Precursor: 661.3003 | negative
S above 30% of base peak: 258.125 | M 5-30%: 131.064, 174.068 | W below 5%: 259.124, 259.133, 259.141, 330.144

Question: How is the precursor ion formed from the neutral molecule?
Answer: [2M-H]-
Question: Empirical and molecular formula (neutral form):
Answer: C17H21N3O4
Question: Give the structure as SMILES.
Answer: Cn1cnc2cc(C(=O)N(CCC(=O)O)CC3CCCO3)ccc21
Question: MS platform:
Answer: Bruker timsTOF Pro 2
Question: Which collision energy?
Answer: 60 eV
Question: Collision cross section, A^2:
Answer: 248.9
